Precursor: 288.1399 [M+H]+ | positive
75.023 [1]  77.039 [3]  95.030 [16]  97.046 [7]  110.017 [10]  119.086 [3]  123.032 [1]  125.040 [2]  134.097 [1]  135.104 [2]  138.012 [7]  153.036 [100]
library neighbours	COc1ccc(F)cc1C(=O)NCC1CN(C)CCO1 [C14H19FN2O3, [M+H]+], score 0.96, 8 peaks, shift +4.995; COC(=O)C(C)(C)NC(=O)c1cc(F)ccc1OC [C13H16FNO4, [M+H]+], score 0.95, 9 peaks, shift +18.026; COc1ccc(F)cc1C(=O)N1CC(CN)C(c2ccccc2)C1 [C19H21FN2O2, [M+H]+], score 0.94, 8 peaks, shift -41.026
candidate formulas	C9H20ClF2N5O (+0.6 ppm), C17H18FNO2 (+1.6 ppm), C7H19F2N7OS (-4.7 ppm), C9H17N7O4 (-5.5 ppm), C20H17NO (+5.6 ppm); 23 CHNOPSFCl formulas within 10 ppm
formula	C17H18FNO2
fragments	153.036 C8H6FO2+, 138.012 C7H3FO2+, 110.017 C6H3FO+, 97.046 C6H6F+, 95.030 C6H4F+
smiles	COc1ccc(F)cc1C(=O)Nc1c(C)cc(C)cc1C
instrument	Bruker timsTOF Pro 2
collision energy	40 eV
ccs	165.7
